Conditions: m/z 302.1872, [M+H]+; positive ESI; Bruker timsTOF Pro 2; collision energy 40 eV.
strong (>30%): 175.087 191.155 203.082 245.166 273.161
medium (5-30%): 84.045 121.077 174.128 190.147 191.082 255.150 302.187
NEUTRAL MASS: 301.1790
PRECURSOR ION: C17H24N3O2+
FRAGMENTS: 273.161 C16H21N2O2+, 245.166 C15H21N2O+, 203.082 C11H11N2O2+, 191.155 C12H19N2+, 175.087 C10H11N2O+
FORMULA: C17H23N3O2
RDBE: 8
GROUPS: amide; lactam; aniline nitrogen; benzene ring
NAME: N-[3-(azepan-1-yl)phenyl]-5-oxopyrrolidine-3-carboxamide
SMILES: O=C1CC(C(=O)Nc2cccc(N3CCCCCC3)c2)CN1
